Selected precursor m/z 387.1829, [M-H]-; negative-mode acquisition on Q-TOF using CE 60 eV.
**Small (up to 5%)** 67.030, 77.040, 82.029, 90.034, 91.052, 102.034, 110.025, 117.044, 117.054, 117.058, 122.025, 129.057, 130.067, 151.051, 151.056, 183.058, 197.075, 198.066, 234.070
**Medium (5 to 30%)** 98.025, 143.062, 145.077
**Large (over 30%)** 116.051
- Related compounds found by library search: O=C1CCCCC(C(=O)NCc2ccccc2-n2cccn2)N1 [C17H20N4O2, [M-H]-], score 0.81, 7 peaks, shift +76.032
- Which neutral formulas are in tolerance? C23H24N4O2 (+0.6 ppm), C22H29ClN2O2 (-4.1 ppm), C12H30ClFN8OS (-8.8 ppm); 88 CHNOPSFCl formulas within 10 ppm
- Elemental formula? C23H24N4O2
- Which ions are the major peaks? 145.077 C9H9N2-; 116.051 C8H6N-; 98.025 C4H4NO2-
- SMILES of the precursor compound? O=C(NCc1ccccc1-n1cccn1)C1CC(=O)N(CCc2ccccc2)C1
